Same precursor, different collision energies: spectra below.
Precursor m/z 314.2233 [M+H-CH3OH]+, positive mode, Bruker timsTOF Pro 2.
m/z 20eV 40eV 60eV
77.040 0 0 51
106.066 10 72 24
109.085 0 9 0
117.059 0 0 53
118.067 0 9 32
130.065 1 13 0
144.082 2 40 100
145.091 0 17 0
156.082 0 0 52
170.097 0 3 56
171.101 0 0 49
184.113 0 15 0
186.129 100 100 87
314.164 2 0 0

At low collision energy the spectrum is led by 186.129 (C13H16N+); at high energy, 144.082 (C10H10N+) takes over.
1. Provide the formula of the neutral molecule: C20H31N3O2
2. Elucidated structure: COC1CCC(Nc2ccccc2CN2CCCC(C(N)=O)C2)CC1
